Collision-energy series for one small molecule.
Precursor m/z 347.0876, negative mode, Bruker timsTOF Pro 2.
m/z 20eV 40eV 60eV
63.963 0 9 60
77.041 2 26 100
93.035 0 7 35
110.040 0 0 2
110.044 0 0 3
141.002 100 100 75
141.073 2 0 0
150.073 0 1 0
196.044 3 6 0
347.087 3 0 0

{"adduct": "[M-H]-", "fragments": "141.002 C6H5O2S-, 63.963 O2S-", "formula": "C17H17FN2O3S", "smiles": "C=CCN(CC(=O)Nc1cccc(F)c1)S(=O)(=O)c1ccccc1", "name": "N-(3-fluorophenyl)-2-[N-(prop-2-en-1-yl)benzenesulfonamido]acetamide"}
